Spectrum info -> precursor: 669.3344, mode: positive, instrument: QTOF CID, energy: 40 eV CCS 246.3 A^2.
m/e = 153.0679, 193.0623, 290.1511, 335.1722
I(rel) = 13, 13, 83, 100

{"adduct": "[2M+H]+", "formula": "C16H22N4O4", "fragments": "290.1511 C15H20N3O3+; 193.0623 C9H9N2O3+", "smiles": "COC(=O)c1cccc(NC(=O)CNC2(C(N)=O)CCCCC2)n1"}
